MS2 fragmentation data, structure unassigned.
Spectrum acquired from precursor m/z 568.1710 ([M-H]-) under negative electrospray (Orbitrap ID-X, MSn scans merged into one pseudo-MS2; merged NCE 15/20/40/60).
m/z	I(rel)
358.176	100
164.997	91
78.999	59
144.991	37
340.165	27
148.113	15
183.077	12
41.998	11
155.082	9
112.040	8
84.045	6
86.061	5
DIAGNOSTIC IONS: 41.998 = cyanate
FORMULA: C26H27F4N3O7
CLASS: Hybrid peptides
GROUPS: carboxylic acid; amide; ketone; benzene ring; aryl fluoride
SMILES: CC(NC(=O)C(=O)Nc1ccccc1C(C)(C)C)C(=O)NC(CC(=O)O)C(=O)COc1c(F)c(F)cc(F)c1F
NAME: Emricasan
